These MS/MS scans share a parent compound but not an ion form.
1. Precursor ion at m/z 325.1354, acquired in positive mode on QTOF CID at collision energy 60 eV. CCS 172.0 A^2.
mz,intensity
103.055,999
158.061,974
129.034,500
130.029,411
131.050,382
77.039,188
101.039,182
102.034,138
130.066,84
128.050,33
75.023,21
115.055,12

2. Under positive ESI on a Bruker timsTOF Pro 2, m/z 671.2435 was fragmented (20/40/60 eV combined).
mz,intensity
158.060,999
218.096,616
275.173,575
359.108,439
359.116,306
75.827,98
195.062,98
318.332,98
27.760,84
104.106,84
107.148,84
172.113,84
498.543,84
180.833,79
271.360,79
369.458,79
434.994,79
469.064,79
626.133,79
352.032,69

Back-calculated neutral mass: 324.1281 from 325.1354 as [M+H]+; 324.1271 from 671.2435 as [2M+Na]+.
What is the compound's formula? C19H17FN2O2
Product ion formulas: from the [M+H]+ precursor, 158.061 C10H8NO+; 103.055 C8H7+; 102.034 C7H4N+; 101.039 C8H5+; 77.039 C6H5+
Elucidated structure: C=C1c2ccccc2C(=O)N1CC(=O)NCCc1cccc(F)c1
